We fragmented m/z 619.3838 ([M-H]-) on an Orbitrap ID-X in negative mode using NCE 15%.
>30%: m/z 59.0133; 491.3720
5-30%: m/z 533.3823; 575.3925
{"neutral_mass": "620.3924", "formula": "C35H56O9", "precursor_ion": "C35H55O9-", "rdbe": "8", "class": "Triterpenoids", "np_class": "Terpenoids / Triterpenoids / Dammarane and Protostane triterpenoids", "smiles": "C12(C)CCC3C(C)(C)C(OC(=O)CC(=O)O)CCC3(C)C1CC(OC(C)=O)C1C2(C)CCC1(O)C(C)(O)CCC(O)C(=C)C", "reported_from": "Betula pendula"}
